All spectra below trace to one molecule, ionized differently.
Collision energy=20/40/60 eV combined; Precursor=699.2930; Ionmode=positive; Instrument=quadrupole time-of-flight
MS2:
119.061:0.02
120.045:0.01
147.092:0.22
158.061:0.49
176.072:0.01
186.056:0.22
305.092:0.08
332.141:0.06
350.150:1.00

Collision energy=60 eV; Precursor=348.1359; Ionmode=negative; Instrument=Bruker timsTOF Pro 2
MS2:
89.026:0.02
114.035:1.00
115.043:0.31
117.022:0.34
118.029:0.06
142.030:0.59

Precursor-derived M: 349.1429 from 699.2930 as [2M+H]+, 349.1432 from 348.1359 as [M-H]-.
Best-fit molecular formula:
C20H19N3O3
Assign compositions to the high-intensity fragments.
from the [2M+H]+ precursor, 350.150 C20H20N3O3+, 305.092 C18H13N2O3+, 186.056 C11H8NO2+, 158.061 C10H8NO+, 147.092 C9H11N2+
Candidate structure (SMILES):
CCNC(=O)c1cccc(NC(=O)c2ccc3cc(OC)ccc3n2)c1
